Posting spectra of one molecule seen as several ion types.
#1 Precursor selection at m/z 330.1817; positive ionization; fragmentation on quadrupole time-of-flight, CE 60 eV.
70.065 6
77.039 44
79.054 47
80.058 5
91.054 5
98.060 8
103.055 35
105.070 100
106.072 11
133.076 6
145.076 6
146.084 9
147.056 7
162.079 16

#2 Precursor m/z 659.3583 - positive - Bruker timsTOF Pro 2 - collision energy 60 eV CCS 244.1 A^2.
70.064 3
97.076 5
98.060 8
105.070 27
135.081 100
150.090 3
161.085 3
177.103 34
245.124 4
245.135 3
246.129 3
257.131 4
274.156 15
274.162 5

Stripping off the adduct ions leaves 329.1744 from 330.1817 as [M+H]+, 329.1755 from 659.3583 as [2M+H]+.
Elemental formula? C18H23N3O3
Major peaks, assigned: from the [M+H]+ precursor, 162.079 C9H10N2O+; 105.070 C8H9+; 103.055 C8H7+; 79.054 C6H7+; 77.039 C6H5+
Proposed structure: CCC(=O)N1CCC(c2nc(Cc3cc(C)ccc3OC)no2)C1
